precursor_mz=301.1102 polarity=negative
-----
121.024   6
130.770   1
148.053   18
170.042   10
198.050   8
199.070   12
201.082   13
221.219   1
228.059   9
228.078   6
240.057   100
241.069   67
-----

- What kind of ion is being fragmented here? [M-H]-
- Candidate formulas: C15H15FN4O2 (-1.4 ppm), C11H24Cl2N2O3 (+3.6 ppm), C18H22S2 (+3.9 ppm), C8H20FN4O5P (+6.4 ppm); 42 CHNOPSFCl formulas within 10 ppm
- So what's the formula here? C15H15FN4O2
- Annotate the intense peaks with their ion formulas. 240.057 C13H7FN3O-, 228.059 C12H7FN3O-
- functional_groups: alcohol; benzene ring; pyrimidine; aryl fluoride
- Annotation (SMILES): Cc1noc2ncnc(N(CCO)Cc3cccc(F)c3)c12
- Instrument: Bruker timsTOF Pro 2
- Energy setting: 40 eV
- CCS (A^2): 178.7
